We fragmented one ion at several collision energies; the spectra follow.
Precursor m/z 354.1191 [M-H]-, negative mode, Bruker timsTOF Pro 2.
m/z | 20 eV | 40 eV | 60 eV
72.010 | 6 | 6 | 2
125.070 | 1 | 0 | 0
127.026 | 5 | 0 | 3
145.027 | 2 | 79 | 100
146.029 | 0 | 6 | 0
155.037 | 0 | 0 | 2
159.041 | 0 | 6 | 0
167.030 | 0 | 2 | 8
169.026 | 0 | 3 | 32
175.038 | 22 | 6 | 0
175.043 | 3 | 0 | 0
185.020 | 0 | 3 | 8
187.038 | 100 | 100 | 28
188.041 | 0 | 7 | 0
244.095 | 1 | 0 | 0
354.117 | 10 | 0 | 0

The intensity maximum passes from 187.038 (C9H6F3O-) at low energy to 145.027 (C7H4F3-) at high energy.
1. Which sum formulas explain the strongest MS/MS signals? 187.038 C9H6F3O-; 175.038 C8H6F3O-; 169.026 C9H4F3-; 145.027 C7H4F3-
2. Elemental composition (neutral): C15H16F3N5O2
3. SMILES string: CC1COC(c2cccc(C(F)(F)F)c2)CN1C(=O)Cn1cnnn1
